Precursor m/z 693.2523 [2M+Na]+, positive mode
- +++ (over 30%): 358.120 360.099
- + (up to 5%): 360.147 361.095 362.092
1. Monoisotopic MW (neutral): 335.1304
2. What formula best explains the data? C16H21N3O3S
3. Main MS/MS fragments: 358.120 C16H21N3NaO3S+
4. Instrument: Bruker timsTOF Pro 2
5. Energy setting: 20 eV
6. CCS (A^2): 253.1
